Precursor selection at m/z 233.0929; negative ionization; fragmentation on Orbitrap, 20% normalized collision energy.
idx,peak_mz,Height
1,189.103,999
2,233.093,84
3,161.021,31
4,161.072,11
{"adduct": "[M-H]-", "formula": "C12H14N2O3", "neutral_losses": "CO2 (carbon dioxide) to 189.103", "smiles": "CC1(NC(=O)c2cccc(C(=O)O)n2)CCC1"}
